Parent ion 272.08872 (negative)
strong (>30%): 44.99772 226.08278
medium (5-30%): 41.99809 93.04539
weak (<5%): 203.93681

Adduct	[M+HCOO]-
Formula	C9H13N3O4
Class	Nucleosides, nucleotides, and analogues > Pyrimidine nucleosides > Pyrimidine 2-deoxyribonucleosides
Smiles	Nc1ccn(C2CC(O)C(CO)O2)c(=O)n1
Instrument	Orbitrap ID-X
Collision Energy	15% (normalized)
